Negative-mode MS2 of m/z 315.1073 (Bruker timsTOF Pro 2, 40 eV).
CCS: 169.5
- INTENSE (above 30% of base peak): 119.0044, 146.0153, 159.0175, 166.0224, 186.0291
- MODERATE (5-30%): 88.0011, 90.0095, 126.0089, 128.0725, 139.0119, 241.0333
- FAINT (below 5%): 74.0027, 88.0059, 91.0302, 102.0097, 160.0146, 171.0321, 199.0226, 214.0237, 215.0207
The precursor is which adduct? [M-H]-
Determine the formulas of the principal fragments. 186.0291 C7H3F3N3-; 166.0224 C7H2F2N3-; 146.0153 C7HFN3-
What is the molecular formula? C13H15F3N4O2
Rings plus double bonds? 7
Inferred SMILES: CC(C)C(CO)NC(=O)c1nc(C(F)(F)F)n2ccncc12
